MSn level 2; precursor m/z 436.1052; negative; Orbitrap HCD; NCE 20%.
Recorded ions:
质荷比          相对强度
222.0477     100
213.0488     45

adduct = [M-H]-
formula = C22H17F2N5OS
class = Phenylpropanes
groups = alcohol, nitrile, benzene ring, thiazole, aryl fluoride
smiles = CC(c1nc(-c2ccc(C#N)cc2)cs1)C(O)(Cn1cncn1)c1cc(F)ccc1F
name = Isavuconazole
